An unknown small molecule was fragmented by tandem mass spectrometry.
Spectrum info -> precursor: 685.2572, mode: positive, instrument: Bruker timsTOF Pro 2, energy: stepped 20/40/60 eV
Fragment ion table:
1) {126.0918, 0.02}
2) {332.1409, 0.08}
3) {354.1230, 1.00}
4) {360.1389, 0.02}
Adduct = [2M+Na]+
Formula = C17H18FN3O3
Smiles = C(CCN1CCCC1=O)NC(=O)c1cc(-c2cccc(F)c2)no1
